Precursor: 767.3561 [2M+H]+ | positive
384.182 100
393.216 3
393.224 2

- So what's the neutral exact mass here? 383.1746
- Which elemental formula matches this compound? C23H21N5O
- Determine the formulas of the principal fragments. 384.182 C23H22N5O+
- Which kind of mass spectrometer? Bruker timsTOF Pro 2
- CE: 40 eV
- Collision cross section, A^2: 282.1
